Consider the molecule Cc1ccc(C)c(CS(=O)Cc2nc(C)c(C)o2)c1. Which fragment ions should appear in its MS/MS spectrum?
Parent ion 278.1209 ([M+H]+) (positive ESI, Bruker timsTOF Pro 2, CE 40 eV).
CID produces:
(119.0861,1.00)(C9H11+) (111.0683,0.30)(C6H9NO+) (91.0549,0.15)(C7H7+) (110.0607,0.15)(C6H8NO+) (117.0704,0.06)(C9H9+) (104.0621,0.04)(C8H8+) (103.0544,0.03)(C8H7+) (77.0389,0.02)(C6H5+)
CCS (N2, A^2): 155.4
